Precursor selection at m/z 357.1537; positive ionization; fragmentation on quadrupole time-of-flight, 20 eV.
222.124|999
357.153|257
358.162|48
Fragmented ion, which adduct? [M+Na]+. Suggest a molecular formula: C16H22N4O4. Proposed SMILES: C1(c2noc(C3CN(Cc4cc(COC)on4)CC(C)O3)n2)CC1.
